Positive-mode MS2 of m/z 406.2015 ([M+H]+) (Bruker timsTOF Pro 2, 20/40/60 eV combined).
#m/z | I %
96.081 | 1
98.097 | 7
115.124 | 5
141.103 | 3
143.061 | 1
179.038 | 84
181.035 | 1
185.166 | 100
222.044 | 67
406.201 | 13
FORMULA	C20H28ClN5O2
SMILES	CCCC(=O)NCC1CCCN(C(=O)NCc2nc3cccc(Cl)c3n2C)C1
